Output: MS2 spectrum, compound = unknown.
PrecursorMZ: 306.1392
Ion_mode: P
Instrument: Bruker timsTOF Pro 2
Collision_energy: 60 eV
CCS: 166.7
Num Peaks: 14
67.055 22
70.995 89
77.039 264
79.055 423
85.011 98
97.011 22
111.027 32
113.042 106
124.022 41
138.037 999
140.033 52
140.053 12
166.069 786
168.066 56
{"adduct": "[M+H]+", "formula": "C14H19N5OS", "groups": "amide, thiazole", "smiles": "N(C(=O)CCn1cncn1)C(C)c1nc2c(s1)CCCC2", "name": "N-[1-(4,5,6,7-tetrahydro-1,3-benzothiazol-2-yl)ethyl]-3-(1H-1,2,4-triazol-1-yl)propanamide"}
